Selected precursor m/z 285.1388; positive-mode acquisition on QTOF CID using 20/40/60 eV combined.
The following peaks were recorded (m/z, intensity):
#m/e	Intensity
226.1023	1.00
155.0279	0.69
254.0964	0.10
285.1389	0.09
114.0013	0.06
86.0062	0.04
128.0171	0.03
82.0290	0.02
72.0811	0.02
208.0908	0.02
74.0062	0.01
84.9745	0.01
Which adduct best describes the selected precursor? [M+H]+
Q: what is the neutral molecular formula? C12H20N4O2S
Which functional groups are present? amide; aniline nitrogen
Annotation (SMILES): N(C)c1snc(C)c1C(=O)NC(C(=O)NC)C(C)C
